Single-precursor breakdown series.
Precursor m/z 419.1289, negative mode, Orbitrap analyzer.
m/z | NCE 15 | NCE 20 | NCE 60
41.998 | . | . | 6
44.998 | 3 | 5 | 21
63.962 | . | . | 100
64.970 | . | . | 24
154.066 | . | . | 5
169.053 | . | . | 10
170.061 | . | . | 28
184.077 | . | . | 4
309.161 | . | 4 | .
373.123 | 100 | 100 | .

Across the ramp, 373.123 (C19H21N2O4S-) is the base peak at the low end and 63.962 (O2S-) at the high end.
{"adduct": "[M+HCOO]-", "fragments": "373.123 C19H21N2O4S-, 170.061 C11H8NO-, 64.970 HO2S-, 63.962 O2S-", "formula": "C19H22N2O4S", "smiles": "c1cc(OC)ccc1-c1cncc(C(=O)NCC2CCS(=O)(=O)CC2)c1"}
